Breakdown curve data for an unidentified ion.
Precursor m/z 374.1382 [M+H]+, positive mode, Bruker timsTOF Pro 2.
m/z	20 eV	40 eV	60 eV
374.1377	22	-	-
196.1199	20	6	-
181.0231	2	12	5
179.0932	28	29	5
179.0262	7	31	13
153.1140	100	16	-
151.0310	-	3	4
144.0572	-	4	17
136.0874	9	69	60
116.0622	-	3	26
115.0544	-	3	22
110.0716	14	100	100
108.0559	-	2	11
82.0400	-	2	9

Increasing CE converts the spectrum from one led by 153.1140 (C7H13N4+) to one led by 110.0716 (C5H8N3+).
Formula: C18H20ClN5O2
Smiles: CC(NC(=O)NC(C)c1nnc2n1CCC2)c1cc2cc(Cl)ccc2o1
